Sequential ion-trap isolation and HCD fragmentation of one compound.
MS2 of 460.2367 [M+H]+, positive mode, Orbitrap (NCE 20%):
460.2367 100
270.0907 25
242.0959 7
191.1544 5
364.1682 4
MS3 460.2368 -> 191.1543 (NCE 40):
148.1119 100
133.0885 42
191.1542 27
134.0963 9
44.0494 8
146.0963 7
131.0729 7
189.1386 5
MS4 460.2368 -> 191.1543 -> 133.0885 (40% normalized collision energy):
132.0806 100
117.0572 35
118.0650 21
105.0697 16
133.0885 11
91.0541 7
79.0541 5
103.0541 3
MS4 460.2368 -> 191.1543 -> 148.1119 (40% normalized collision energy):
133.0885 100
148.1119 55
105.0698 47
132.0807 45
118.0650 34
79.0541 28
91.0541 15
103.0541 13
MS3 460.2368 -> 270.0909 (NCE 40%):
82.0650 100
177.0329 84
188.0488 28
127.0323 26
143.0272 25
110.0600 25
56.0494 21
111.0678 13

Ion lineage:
C23H34N5O3S+ -(C11H15N3O3S)-> C12H19N2+ -(C3H8N)-> C9H11N+
C23H34N5O3S+ -(C11H15N3O3S)-> C12H19N2+ -(C2H5N)-> C10H14N+
C23H34N5O3S+ -(C12H18N2)-> C11H16N3O3S+
formula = C23H33N5O3S
smiles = CCn1cnc(S(=O)(=O)N2CCC(C(=O)N3CCN(c4cc(C)ccc4C)CC3)CC2)c1
name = 1-(2,5-DIMETHYLPHENYL)-4-{1-[(1-ETHYL-1H-IMIDAZOL-4-YL)SULFONYL]PIPERIDINE-4-CARBONYL}PIPERAZINE
